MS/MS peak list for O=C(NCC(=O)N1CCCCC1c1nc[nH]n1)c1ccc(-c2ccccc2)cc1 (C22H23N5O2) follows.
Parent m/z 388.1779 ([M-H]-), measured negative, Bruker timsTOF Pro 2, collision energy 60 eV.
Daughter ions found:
	81.032 56
	107.048 129
	118.041 46 (C6H4N3-)
	134.072 97 (C7H8N3-)
	149.083 86 (C7H9N4-)
	151.099 1000 (C7H11N4-)
	153.070 169 (C12H9-)
	192.082 136 (C14H10N-)
CCS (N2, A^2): 201.7
